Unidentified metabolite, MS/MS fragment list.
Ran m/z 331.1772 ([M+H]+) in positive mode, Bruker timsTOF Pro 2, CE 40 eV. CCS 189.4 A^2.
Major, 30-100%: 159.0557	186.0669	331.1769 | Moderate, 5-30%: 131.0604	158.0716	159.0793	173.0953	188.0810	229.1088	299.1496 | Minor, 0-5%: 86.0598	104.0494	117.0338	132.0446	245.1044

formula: C17H22N4O3
smiles: COCCC1COCCN1C(=O)c1ccc(-n2cncn2)c(C)c1
